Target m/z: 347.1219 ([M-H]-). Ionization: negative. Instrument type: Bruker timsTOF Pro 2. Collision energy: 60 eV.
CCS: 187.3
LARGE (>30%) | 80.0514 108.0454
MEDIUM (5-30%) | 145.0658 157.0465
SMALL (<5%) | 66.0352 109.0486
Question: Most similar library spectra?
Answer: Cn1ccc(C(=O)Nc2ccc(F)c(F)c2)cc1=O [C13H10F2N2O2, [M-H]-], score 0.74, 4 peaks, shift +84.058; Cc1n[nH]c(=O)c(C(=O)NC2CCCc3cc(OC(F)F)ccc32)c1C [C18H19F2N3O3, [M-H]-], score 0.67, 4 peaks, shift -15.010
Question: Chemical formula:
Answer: C18H18F2N2O3
Question: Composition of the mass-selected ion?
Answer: C18H17F2N2O3-
Question: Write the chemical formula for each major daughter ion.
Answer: 157.0465 C8H7F2O-, 145.0658 C10H9O-, 108.0454 C6H6NO-
Question: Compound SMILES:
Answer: Cn1ccc(C(=O)NC2CCCc3cc(OC(F)F)ccc32)cc1=O
